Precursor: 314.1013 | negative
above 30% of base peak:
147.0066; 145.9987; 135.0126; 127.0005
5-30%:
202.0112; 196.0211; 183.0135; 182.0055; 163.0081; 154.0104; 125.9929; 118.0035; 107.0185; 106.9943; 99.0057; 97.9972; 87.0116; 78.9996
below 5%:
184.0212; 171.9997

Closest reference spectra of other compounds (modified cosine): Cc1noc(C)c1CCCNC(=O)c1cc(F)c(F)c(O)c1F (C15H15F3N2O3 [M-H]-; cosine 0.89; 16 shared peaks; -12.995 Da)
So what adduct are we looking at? [M-H]-
Candidate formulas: C15H16F3NO3 (+1.1 ppm), C8H13F4N7O2 (+6.0 ppm), C9H19ClFN5O4 (-7.6 ppm), C21H14FNO (+8.4 ppm), C13H15F6NO (+8.9 ppm); 48 CHNOPSFCl formulas within 10 ppm
Composition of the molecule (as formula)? C15H16F3NO3
Formula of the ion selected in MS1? C15H15F3NO3-
Top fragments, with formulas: 183.0135 C8H3F2NO2-, 182.0055 C8H2F2NO2-, 147.0066 C6H2F3O-, 145.9987 C6HF3O-, 127.0005 C6HF2O-, 118.0035 C5HF3-, 99.0057 C5HF2-, 97.9972 C5F2-
Structure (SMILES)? O=C(c1cc(F)c(F)c(O)c1F)N1CCOCC12CCCC2
Which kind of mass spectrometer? Bruker timsTOF Pro 2
Which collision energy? 60 eV
CCS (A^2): 169.8
